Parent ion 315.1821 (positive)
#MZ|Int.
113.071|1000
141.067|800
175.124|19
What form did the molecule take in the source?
[M+H]+
Exact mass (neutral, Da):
314.1743
Formula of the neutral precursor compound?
C17H22N4O2
Peak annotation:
141.067 C6H9N2O2+, 113.071 C5H9N2O+
Anyone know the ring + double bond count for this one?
9
What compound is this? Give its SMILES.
CCCn1ccc2cc(NC(=O)CN3CCCNC3=O)ccc21
What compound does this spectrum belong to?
2-(2-oxo-1,3-diazinan-1-yl)-N-(1-propyl-1H-indol-5-yl)acetamide
Which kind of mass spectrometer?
Bruker timsTOF Pro 2
Energy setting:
20/40/60 eV combined
Collision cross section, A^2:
177.8
